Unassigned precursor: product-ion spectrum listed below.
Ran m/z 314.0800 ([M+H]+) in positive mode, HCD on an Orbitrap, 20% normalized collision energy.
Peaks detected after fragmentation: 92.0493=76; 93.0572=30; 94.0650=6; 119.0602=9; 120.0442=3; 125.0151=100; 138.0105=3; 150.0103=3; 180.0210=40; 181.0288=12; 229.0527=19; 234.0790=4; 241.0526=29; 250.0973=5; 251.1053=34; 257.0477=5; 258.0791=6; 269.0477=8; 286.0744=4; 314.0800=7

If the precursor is [M+H]+, then M = 314.0800 - 1.0073 = 313.0727 Da.
Candidates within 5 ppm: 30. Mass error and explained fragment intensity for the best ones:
C14H12N5O2P -0.4 ppm, 90%
C15H12ClN5O -1.0 ppm, 100%
C11H13FN5O3P -4.1 ppm, 89%
C12H13ClFN5O2 -4.7 ppm, 89%
Note: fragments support C15H12ClN5O best. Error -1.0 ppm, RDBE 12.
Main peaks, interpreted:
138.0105 C7H5ClN+, loss of C8H8N4O
125.0151 C7H6Cl+, loss of C8H7N5O; chlorobenzyl
Fragment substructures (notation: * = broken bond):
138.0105 *NCc1ccccc1Cl
125.0151 *Cc1ccccc1Cl
Annotation: O=C(NCc1ccccc1Cl)c1nnn(-c2ccccc2)n1, C15H12ClN5O
